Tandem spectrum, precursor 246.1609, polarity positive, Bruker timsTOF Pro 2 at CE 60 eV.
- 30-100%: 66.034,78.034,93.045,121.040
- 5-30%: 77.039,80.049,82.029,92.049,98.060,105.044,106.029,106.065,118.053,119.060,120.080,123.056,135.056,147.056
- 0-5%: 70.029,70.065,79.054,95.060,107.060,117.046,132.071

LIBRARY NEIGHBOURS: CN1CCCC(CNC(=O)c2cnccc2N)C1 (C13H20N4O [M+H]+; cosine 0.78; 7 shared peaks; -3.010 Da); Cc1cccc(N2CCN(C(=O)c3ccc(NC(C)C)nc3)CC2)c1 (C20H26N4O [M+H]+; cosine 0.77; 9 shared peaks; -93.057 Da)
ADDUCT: [M+H]+
FORMULA: C14H19N3O
FRAGMENTS: 121.040 C6H5N2O+; 106.029 C6H4NO+; 93.045 C5H5N2+; 78.034 C5H4N+; 66.034 C4H4N+
SMILES: O=C(c1ccc(NCC2CC2)nc1)N1CCCC1
